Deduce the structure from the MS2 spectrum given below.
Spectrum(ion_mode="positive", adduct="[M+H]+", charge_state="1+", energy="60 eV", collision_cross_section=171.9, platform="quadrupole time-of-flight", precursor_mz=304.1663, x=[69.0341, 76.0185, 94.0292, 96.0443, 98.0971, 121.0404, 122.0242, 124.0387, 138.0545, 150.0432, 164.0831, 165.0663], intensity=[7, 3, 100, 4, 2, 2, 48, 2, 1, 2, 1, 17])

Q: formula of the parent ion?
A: C16H22N3O3+
Q: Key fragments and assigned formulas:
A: 165.0663 C8H9N2O2+; 122.0242 C6H4NO2+; 96.0443 C5H6NO+; 94.0292 C5H4NO+; 69.0341 C4H5O+
Q: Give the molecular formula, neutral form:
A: C16H21N3O3
Q: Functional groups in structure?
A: amide, phenol, pyridine, piperazine
Q: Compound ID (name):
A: 5-(4-cyclopropanecarbonyl-2,2-dimethylpiperazine-1-carbonyl)pyridin-3-ol
Q: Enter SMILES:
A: CC1(C)CN(C(=O)C2CC2)CCN1C(=O)c1cncc(O)c1
